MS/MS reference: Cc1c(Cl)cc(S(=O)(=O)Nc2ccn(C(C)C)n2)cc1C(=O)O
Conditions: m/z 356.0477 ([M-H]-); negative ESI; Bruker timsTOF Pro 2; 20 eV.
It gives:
+++ above 30% of base peak: 270.011 [C10H9ClN3O2S-]	188.978 [C7H6ClO2S-] | ++ 5-30%: 312.057 [C13H15ClN3O2S-]	276.081 [C13H14N3O2S-]	356.047 [C14H15ClN3O4S-]	188.050 [C6H10N3O2S-] | + below 5%: 124.087 [C6H10N3-]	187.970
